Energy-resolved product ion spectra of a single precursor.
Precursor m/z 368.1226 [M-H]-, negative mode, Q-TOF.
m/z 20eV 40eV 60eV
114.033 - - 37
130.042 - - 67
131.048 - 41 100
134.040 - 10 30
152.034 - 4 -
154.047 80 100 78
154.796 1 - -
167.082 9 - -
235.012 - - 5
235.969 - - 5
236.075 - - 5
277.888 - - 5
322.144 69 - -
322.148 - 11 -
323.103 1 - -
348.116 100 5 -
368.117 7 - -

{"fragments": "348.116 C17H16F2N3O3-, 154.047 C8H6F2N-, 134.040 C8H5FN-", "formula": "C17H18F3N3O3", "smiles": "O=C(NCC(F)(F)c1cccc(F)c1)Nc1cc(C2CCOCC2)on1"}
